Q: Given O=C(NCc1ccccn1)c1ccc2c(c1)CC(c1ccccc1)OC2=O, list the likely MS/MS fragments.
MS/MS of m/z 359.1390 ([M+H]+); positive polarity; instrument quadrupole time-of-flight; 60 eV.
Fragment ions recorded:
# m/e;Abundance [%];Annotation
89.0392;19;C7H5+
92.0502;13;C6H6N+
152.0625;24;
165.0710;17;C13H9+
167.0863;16;C13H11+
176.0629;15;C14H8+
177.0709;32;C14H9+
178.0784;100;C14H10+
